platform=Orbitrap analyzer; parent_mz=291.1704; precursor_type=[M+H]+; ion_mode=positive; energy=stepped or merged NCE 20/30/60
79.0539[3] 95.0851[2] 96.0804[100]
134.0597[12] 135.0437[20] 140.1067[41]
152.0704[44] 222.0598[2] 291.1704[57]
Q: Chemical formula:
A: C16H22N2O3
Q: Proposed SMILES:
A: O=C(CCC1CCCNC1)NCc1ccccc1C(=O)O
